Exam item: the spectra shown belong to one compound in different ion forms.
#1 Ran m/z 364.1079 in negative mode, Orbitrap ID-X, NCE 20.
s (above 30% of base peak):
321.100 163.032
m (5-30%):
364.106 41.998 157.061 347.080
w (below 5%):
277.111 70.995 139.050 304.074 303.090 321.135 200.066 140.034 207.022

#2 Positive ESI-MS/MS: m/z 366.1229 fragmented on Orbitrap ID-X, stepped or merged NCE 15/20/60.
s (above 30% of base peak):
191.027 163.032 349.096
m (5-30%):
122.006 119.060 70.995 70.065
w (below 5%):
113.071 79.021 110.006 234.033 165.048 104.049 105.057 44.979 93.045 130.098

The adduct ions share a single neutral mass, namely 365.1152 from 364.1079 as [M-H]-, 365.1156 from 366.1229 as [M+H]+.
Question: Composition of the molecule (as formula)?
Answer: C15H19N5O4S
Question: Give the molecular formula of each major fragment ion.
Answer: from the [M+H]+ precursor, 349.096 C15H17N4O4S+; 191.027 C9H7N2OS+; 163.032 C8H7N2S+; 113.071 C5H9N2O+; 70.065 C4H8N+
Question: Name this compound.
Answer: EiM08-09953
Question: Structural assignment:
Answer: Cc1nc(-n2cccc2)sc1C(=O)NC(CCCNC(N)=O)C(=O)O
